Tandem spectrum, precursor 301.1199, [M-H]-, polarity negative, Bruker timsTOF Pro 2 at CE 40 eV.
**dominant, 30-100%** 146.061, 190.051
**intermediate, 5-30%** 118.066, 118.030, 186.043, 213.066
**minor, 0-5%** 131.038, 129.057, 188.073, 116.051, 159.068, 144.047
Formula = C16H18N2O4
Name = 3-{3-[3-(propan-2-yl)-1,2-oxazole-5-amido]phenyl}propanoic acid
Smiles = CC(C)c1cc(C(=O)Nc2cccc(CCC(=O)O)c2)on1
